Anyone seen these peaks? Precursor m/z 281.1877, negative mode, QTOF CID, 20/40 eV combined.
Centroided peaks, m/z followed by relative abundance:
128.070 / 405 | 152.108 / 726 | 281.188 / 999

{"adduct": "[M-H]-", "neutral_mass": "282.1943", "formula": "C15H26N2O3", "name": "3-cyclohexyl-3-[2-(oxolan-2-yl)acetamido]propanamide", "smiles": "NC(=O)CC(NC(=O)CC1CCCO1)C1CCCCC1"}
